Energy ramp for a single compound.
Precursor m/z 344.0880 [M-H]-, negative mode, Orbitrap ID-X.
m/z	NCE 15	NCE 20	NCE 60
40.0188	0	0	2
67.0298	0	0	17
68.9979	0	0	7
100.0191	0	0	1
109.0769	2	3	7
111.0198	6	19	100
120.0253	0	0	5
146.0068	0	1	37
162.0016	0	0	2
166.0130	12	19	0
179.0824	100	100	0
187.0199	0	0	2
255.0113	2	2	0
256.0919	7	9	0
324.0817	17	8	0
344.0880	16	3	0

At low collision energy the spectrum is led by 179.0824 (C9H11N2O2-); at high energy, 111.0198 (C4H3N2O2-) takes over.
What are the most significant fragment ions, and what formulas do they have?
324.0817 C17H14N3O2S-; 179.0824 C9H11N2O2-; 166.0130 C8H5FNS-; 146.0068 C8H4NS-; 111.0198 C4H3N2O2-; 67.0298 C3H3N2-
Assigned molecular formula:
C17H16FN3O2S
Putative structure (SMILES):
N#Cc1ccc(F)c(CSc2nc(O)cc(=O)n2C2CCCC2)c1
